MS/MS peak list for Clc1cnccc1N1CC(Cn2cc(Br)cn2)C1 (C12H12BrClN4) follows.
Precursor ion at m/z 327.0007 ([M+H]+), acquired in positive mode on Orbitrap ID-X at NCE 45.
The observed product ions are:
SMALL: 93.057 [C6H7N+] 143.037 [C6H8ClN2+] 166.029 [C8H7ClN2+] 167.037 [C8H8ClN2+]
MEDIUM: 119.060 [C7H7N2+] 120.068 [C7H8N2+] 129.021 [C5H6ClN2+] 145.076 [C9H9N2+] 146.084 [C9H10N2+] 169.053 [C8H10ClN2+] 181.053 [C9H10ClN2+] 184.971 [C6H6BrN2+] 327.001 [C12H13BrClN4+]
LARGE: 141.021 [C6H6ClN2+] 158.955 [C4H4BrN2+] 198.987 [C7H8BrN2+]
